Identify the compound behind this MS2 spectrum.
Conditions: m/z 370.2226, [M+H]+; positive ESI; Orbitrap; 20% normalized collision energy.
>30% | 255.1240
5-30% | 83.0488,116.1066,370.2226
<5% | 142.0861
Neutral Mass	369.2165
Precursor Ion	C20H28N5O2+
Fragments	255.1240 C14H15N4O+; 116.1066 C6H14NO+; 83.0488 C5H7O+
Formula	C20H27N5O2
Rdbe	10
Groups	urea; benzene ring; piperidine
Smiles	CN(C(=O)N1CCC(c2nc(-c3ccccc3)n[nH]2)CC1)C1CCOCC1
Name	N-methyl-N-(oxan-4-yl)-4-(3-phenyl-1H-1,2,4-triazol-5-yl)piperidine-1-carboxamide
